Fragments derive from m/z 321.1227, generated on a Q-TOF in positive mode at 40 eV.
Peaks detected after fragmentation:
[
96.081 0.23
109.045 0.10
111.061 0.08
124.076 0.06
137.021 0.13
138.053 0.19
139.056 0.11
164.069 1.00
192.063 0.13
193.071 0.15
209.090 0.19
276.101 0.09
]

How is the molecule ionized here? [M+H]+
State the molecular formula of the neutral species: C14H16F4N2O2
What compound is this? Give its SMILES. NC(=O)C1CN(CCOc2ccc(F)cc2)CC1C(F)(F)F
